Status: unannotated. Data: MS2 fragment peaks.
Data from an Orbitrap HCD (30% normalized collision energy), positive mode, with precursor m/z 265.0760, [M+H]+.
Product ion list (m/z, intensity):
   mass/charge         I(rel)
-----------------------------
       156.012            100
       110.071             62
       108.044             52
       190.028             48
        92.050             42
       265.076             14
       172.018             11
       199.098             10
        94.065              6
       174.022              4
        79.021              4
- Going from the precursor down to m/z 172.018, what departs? C6H7N
- Molecular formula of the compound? C11H12N4O2S
- Count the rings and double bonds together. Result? 8
- Into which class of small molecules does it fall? Benzenoids > Benzene and substituted derivatives > Benzenesulfonamides
- Please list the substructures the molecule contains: aniline nitrogen, sulfonamide, benzene ring, pyrimidine
- Proposed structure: Cc1ccnc(NS(=O)(=O)c2ccc(N)cc2)n1
- Which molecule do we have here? sulfamerazine
